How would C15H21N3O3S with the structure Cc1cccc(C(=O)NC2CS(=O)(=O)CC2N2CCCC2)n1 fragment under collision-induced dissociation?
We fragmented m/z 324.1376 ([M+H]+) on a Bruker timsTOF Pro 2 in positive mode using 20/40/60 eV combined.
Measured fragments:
65.0388|4.6(C5H5+) 72.0811|7.3(C4H10N+) 92.0501|100.0(C6H6N+) 98.0970|2.6(C6H12N+) 119.0613|12.0(C7H7N2+) 120.0452|23.5(C7H6NO+) 124.1129|7.7(C8H14N+) 145.0769|6.7(C9H9N2+) 163.0875|12.8(C9H11N2O+) 188.0749|2.1(C8H14NO2S+) 189.1026|3.6(C11H13N2O+) 253.0645|60.3(C11H13N2O3S+) 255.0622|4.7 324.1383|96.6(C15H22N3O3S+)
Collision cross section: 176.4
